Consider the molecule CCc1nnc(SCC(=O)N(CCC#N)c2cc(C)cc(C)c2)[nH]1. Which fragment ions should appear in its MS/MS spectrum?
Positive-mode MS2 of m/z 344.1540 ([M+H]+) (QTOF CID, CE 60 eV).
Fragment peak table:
++ [5 to 30%] at m/z 83.0475 / 83.0604 / 84.9854 / 87.0010 / 91.0544 / 98.0717 / 105.0703 / 106.0650 / 119.0859 / 121.0885 / 130.0656 / 134.0965 / 145.0880 / 146.0965 / 147.0680.
+++ [over 30%] at m/z 86.0058 / 113.0171 / 131.0731 / 142.0437.
CCS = 183.1
